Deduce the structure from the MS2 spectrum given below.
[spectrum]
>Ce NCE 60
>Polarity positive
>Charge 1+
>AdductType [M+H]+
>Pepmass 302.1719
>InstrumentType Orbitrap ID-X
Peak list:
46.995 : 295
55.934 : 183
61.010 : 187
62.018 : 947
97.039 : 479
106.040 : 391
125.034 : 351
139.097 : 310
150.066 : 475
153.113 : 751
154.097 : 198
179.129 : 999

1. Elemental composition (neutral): C14H19N7O
2. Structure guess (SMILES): CC1CN(C(=O)c2cn(CC3CCC3)nn2)c2ncnn2C1
